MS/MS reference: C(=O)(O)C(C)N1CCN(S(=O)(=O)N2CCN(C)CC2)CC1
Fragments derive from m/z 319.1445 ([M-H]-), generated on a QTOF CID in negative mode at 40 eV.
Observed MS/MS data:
91.9812(34.2) <CH2NO2S->, 139.0874(62.0) <C7H11N2O->, 141.0664(36.2) <C6H9N2O2->, 163.0535(10.5) <C5H11N2O2S->, 177.0708(36.5) <C6H13N2O2S->, 178.0671(26.9) <C5H12N3O2S->, 219.0470(9.2), 275.1551(100.0) <C11H23N4O2S->
Ion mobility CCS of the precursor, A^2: 170.3
